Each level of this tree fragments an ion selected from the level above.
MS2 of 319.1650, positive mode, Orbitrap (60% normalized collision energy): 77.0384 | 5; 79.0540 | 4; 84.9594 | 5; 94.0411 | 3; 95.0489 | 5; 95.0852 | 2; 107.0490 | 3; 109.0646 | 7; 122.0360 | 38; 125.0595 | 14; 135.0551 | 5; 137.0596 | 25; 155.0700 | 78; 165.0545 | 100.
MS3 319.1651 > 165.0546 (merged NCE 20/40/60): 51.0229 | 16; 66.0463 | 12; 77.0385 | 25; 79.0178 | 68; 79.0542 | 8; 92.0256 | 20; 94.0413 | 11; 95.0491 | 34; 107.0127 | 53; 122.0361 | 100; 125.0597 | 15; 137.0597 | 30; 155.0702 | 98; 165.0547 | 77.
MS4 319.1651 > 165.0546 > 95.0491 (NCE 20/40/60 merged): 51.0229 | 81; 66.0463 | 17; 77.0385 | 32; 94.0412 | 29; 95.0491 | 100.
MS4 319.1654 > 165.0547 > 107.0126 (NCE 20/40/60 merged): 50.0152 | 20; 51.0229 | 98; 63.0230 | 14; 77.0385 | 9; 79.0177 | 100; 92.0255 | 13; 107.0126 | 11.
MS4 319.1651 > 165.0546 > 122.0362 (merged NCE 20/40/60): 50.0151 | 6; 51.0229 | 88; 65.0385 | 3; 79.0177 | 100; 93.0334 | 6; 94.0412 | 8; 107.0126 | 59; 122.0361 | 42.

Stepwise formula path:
C17H23N2O4+ -(C8H14N2O)-> C9H9O3+ -(C3H2O2)-> C6H7O+
C17H23N2O4+ -(C8H14N2O)-> C9H9O3+ -(C3H6O)-> C6H3O2+
C17H23N2O4+ -(C8H14N2O)-> C9H9O3+ -(C2H3O)-> C7H6O2+
1. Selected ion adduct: [M+H]+
2. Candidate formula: C17H22N2O4
3. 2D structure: COc1cc(OC)cc(C(=O)NCC(c2ccco2)N(C)C)c1
